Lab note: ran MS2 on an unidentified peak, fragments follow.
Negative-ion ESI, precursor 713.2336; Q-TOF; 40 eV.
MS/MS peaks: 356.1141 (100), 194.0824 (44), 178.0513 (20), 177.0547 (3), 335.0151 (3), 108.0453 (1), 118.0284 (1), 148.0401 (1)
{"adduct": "[2M-H]-", "neutral_mass": "357.1212", "precursor_ion": "C38H37N2O12-", "fragments": "356.1141 C19H18NO6-, 194.0824 C10H12NO3-, 178.0513 C9H8NO3-, 177.0547 C10H9O3-", "formula": "C19H19NO6", "rdbe": "11", "groups": "carboxylic acid, amide, methoxy, benzene ring", "smiles": "COc1cccc(C(CC(=O)O)NC(=O)C2COc3ccccc3O2)c1"}
